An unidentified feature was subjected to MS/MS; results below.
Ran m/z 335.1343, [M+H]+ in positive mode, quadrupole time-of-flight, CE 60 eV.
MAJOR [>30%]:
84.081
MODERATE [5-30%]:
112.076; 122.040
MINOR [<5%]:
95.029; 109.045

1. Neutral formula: C16H19FN4OS
2. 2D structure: CCn1c(SCN2CCCCC2=O)nnc1-c1ccc(F)cc1
3. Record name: 1-({[4-ethyl-5-(4-fluorophenyl)-4H-1,2,4-triazol-3-yl]sulfanyl}methyl)piperidin-2-one
